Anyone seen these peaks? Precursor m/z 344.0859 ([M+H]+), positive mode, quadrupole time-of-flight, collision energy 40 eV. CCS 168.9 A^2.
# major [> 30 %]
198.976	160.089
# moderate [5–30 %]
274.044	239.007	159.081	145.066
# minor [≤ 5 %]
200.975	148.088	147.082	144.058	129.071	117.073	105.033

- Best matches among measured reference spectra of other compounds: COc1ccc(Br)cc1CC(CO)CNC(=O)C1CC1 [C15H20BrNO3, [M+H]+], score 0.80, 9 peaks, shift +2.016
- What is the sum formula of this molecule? C15H22BrNO3
- Predicted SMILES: CCCC(=O)NCC(CO)Cc1ccc(OC)c(Br)c1
- Molecule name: N-{2-[(3-bromo-4-methoxyphenyl)methyl]-3-hydroxypropyl}butanamide
